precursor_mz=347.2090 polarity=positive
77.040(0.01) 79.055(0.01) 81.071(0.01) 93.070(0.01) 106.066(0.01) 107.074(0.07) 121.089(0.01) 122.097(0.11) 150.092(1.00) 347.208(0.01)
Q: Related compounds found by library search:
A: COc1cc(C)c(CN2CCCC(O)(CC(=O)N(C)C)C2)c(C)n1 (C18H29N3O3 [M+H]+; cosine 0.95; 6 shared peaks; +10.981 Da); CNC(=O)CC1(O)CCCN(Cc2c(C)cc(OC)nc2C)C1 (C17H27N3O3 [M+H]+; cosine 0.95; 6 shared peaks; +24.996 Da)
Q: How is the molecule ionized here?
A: [M+H]+
Q: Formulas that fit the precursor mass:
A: C12H28F2N4O5 (-3.0 ppm), C9H28FN8O3P (+3.2 ppm), C18H26N4O3 (+3.6 ppm), C14H30F3N2O2P (+5.8 ppm); 27 CHNOPSFCl formulas within 10 ppm
Q: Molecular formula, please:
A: C18H26N4O3
Q: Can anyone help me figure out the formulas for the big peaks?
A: 150.092 C9H12NO+, 122.097 C8H12N+, 107.074 C7H9N+
Q: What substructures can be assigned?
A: alcohol; methoxy; tertiary amine; pyridine; piperidine
Q: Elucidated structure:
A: COc1cc(C)c(CN2CCCC(O)(Cc3nc(C)no3)C2)c(C)n1
Q: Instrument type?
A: Bruker timsTOF Pro 2
Q: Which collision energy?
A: stepped 20/40/60 eV
